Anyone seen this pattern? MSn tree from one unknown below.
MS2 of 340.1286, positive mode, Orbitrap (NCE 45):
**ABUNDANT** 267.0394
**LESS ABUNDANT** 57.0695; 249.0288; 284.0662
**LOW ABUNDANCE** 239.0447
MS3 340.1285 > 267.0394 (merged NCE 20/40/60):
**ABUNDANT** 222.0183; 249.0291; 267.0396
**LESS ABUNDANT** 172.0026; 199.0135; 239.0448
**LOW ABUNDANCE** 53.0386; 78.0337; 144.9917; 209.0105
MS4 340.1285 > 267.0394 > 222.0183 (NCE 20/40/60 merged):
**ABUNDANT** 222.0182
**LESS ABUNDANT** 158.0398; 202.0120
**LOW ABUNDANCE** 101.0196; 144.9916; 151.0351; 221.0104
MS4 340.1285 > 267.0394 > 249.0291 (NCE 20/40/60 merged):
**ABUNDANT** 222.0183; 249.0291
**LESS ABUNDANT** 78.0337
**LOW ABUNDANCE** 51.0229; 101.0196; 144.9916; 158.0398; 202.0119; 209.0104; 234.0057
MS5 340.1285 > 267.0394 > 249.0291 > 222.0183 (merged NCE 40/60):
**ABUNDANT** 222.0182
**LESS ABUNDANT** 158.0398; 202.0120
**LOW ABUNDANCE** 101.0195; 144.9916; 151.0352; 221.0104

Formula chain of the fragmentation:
C16H20F2N3OS+ -(C4H11N)-> C12H9F2N2OS+ -(CH3NO)-> C11H6F2NS+
C16H20F2N3OS+ -(C4H11N)-> C12H9F2N2OS+ -(H2O)-> C12H7F2N2S+ -(CHN)-> C11H6F2NS+
Determine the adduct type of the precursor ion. [M+H]+. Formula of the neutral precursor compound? C16H19F2N3OS. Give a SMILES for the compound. CC(C)(C)NC(=O)C1CCN(c2nc3c(F)cc(F)cc3s2)C1.
